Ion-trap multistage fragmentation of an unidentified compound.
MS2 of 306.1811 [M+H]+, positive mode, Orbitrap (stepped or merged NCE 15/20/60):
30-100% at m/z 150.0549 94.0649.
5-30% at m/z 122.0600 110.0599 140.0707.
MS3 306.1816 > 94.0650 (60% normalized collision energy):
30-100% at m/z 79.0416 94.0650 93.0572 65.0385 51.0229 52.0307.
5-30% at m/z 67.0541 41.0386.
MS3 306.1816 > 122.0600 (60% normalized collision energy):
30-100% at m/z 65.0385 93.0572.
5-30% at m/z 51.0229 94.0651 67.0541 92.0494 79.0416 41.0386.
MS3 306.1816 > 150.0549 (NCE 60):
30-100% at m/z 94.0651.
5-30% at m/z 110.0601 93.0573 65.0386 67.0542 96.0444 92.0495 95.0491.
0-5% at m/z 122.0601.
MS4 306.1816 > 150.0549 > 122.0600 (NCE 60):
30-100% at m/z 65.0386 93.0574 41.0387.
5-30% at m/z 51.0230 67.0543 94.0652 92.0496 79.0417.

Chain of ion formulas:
C16H24N3O3+ -(C10H16N2O3)-> C6H8N+
C16H24N3O3+ -(C9H16N2O2)-> C7H8NO+
C16H24N3O3+ -(C8H16N2O)-> C8H8NO2+ -(CO)-> C7H8NO+
- What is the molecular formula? C16H23N3O3
- Molecular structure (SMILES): Cc1ccn(CC(=O)N2CCNC(=O)C2CC(C)C)c(=O)c1
- What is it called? 4-[2-(4-methyl-2-oxo-1,2-dihydropyridin-1-yl)acetyl]-3-(2-methylpropyl)piperazin-2-one
